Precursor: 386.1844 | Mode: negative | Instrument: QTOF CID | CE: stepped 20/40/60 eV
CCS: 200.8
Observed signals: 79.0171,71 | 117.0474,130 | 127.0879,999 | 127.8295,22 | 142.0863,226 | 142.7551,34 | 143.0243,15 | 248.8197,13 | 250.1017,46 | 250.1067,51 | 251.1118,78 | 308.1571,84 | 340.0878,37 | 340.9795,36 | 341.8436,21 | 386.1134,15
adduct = [M+HCOO]-
neutral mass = 341.1852
precursor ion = C19H24N5O4-
fragments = 142.0863 C7H12NO2-; 127.0879 C6H11N2O-; 117.0474 C7H5N2-
formula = C18H23N5O2
rdbe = 10
groups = amide; urea; benzene ring; piperidine; pyrazole
smiles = NC(=O)C1CCN(C(=O)NCc2cnn(Cc3ccccc3)c2)CC1
